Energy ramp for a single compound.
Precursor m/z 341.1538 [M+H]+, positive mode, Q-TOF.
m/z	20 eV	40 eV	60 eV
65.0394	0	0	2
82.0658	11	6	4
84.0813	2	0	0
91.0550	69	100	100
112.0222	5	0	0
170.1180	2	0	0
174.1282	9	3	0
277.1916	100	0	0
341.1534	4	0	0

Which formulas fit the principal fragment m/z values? 91.0550 C7H7+; 82.0658 C5H8N+
Which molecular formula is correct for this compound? C16H24N2O4S
Elucidated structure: COC(C)C(=O)NC1CCN(S(=O)(=O)Cc2ccccc2)CC1
Title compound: 2-methoxy-N-(1-phenylmethanesulfonylpiperidin-4-yl)propanamide
